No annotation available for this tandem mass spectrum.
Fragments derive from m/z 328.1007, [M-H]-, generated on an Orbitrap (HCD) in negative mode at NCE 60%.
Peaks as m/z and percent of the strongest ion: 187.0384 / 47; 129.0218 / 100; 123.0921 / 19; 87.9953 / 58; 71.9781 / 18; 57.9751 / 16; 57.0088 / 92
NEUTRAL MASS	329.1077
PRECURSOR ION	C13H19ClN5OS-
FRAGMENTS	187.0384 C6H8ClN4O-, 129.0218 C5H6ClN2-, 57.0088 CHN2O-
FORMULA	C13H20ClN5OS
RDBE	6
GROUPS	amide; pyrazole; aryl chloride
SMILES	Cc1nn(C)c(C(=O)NNC(=S)NC2CCCCC2)c1Cl
NAME	2-[(4-chloro-1,3-dimethyl-1H-pyrazol-5-yl)carbonyl]-N-cyclohexylhydrazinecarbothioamide
